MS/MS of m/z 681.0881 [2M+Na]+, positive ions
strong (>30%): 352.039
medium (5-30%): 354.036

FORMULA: C14H16ClNO4S
INSTRUMENT: Bruker timsTOF Pro 2
COLLISION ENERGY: 20 eV
CCS: 250.3
